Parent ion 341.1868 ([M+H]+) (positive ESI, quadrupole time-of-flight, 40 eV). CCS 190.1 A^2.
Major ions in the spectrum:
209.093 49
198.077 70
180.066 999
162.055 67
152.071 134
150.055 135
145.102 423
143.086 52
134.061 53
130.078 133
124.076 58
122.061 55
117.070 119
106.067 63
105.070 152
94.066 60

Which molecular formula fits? C20H24N2O3. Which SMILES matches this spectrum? c1cccc(C2CCN(C(=O)c3coc(C4CCOCC4)n3)C2)c1C. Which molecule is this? 4-[3-(2-methylphenyl)pyrrolidine-1-carbonyl]-2-(oxan-4-yl)-1,3-oxazole.
